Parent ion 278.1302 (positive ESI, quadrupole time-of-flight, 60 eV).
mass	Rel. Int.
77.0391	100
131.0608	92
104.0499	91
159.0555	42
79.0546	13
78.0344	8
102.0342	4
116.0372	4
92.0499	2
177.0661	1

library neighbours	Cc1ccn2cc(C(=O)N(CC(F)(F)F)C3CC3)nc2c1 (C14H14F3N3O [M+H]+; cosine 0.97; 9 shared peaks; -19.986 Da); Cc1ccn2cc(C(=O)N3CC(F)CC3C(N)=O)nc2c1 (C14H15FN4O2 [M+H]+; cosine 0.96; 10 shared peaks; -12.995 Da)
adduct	[M+H]+
neutral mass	277.1227
candidate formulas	C14H16FN3O2 (+1.0 ppm), C11H17F2N3O3 (-3.2 ppm), C13H21ClFNO2 (-5.6 ppm), C14H19N3OS (-7.1 ppm), C9H19N5O3S (+7.4 ppm); 18 CHNOPSFCl formulas within 10 ppm
formula	C14H16FN3O2
rdbe	8
smiles	O=C(c1cn2ccc(C)cc2n1)N1CC(F)CC1CO
name	[(2S,4S)-4-fluoro-1-{7-methylimidazo[1,2-a]pyridine-2-carbonyl}pyrrolidin-2-yl]methanol
